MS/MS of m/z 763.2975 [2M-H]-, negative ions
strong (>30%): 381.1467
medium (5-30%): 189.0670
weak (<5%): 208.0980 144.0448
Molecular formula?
C21H22N2O5
What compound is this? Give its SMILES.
COc1cccc(C(C)(CC(=O)O)NC(=O)CN2Cc3ccccc3C2=O)c1
Which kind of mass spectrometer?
Bruker timsTOF Pro 2
Which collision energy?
20/40/60 eV combined
CCS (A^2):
262.0
